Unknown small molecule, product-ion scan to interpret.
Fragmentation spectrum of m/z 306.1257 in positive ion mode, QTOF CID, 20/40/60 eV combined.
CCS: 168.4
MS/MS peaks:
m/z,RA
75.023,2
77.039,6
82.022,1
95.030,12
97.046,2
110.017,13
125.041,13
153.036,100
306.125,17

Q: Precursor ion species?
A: [M+H]+
Q: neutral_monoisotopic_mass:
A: 305.1176
Q: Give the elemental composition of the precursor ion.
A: C15H17FN3O3+
Q: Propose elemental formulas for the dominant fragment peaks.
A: 153.036 C8H6FO2+; 125.041 C7H6FO+; 95.030 C6H4F+
Q: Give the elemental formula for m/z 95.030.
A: C6H4F+
Q: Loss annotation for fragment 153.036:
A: C7H11N3O
Q: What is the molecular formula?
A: C15H16FN3O3
Q: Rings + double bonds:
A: 9
Q: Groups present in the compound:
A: amide; methoxy; benzene ring; pyrrolidine; aryl fluoride
Q: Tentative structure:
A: COc1cccc(C(=O)N2CCC(c3nc(C)no3)C2)c1F
